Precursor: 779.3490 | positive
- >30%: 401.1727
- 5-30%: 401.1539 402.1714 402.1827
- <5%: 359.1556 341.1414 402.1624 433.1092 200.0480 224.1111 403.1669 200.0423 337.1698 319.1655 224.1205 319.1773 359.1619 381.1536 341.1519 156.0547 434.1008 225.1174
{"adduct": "[2M+Na]+", "formula": "C20H22N6O2", "precursor_ion": "C40H44N12NaO4+", "rdbe": "13", "groups": "amide, benzene ring, pyridine", "smiles": "CC(=O)Nc1cccnc1NC(=O)c1nc(C)n(-c2ccccc2C(C)C)n1", "instrument": "Bruker timsTOF Pro 2", "collision_energy": "60 eV", "ccs": "267.5"}
